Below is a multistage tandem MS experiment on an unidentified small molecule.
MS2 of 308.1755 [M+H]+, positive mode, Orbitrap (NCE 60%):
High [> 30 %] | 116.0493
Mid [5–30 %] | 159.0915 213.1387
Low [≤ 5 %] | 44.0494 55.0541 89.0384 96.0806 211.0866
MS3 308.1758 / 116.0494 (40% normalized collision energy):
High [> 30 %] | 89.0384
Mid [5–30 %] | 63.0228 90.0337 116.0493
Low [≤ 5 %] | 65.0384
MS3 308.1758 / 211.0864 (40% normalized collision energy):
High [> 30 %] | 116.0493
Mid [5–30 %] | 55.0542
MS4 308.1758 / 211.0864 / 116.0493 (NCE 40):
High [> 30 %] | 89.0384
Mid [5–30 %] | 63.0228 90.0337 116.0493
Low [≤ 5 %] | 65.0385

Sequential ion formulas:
C19H22N3O+, minus C11H16N2O gives C8H6N+
Q: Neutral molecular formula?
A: C19H21N3O
Q: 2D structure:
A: N#Cc1ccc(CN2CCCC(COc3ccncc3)C2)cc1
